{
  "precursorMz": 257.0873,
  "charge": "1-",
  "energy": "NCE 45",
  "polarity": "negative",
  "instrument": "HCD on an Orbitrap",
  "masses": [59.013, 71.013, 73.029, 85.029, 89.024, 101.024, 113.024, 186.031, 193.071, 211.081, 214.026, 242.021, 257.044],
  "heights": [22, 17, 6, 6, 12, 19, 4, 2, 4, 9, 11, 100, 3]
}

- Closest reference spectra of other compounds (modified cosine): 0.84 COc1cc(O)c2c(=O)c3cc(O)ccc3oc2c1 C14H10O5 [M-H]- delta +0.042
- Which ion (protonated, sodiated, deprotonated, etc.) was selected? [M+HCOO]-
- Which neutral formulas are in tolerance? C8H15ClF2N2 (-0.4 ppm), C7H16O7 (-2.4 ppm), C6H11F3N4O (+2.8 ppm), C8H17FO3S (+4.0 ppm)
- what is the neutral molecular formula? C7H16O7
